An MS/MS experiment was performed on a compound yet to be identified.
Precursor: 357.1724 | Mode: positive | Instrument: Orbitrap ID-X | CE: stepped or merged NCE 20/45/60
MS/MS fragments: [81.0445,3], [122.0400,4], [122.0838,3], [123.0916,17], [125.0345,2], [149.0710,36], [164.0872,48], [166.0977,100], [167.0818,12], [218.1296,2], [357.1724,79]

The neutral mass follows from [M+H]+ as 357.1724 - 1.0073 = 356.1651 Da.
Mass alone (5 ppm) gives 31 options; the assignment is C19H21FN4O2, error +0.8 ppm, RDBE 11.
Consistent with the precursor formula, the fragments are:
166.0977 C8H12N3O+, loss of C11H10FNO
164.0872 C10H11FN+, loss of C9H11N3O2
149.0710 C8H9N2O+, loss of C11H13FN2O
123.0916 C7H11N2+, loss of C12H11FN2O2
122.0400 C7H5FN+, loss of C12H17N3O2
Explained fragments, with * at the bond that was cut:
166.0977 *NC(=O)c1cnc2n1CCCC2
149.0710 *C(=O)c1cnc2n1CCCC2
123.0916 *c1cnc2n1CCCC2
122.0400 *CN(*)c1ccccc1F
Best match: c1cccc(F)c1N1CCCC(NC(=O)c2cnc3n2CCCC3)C1=O [C19H21FN4O2]
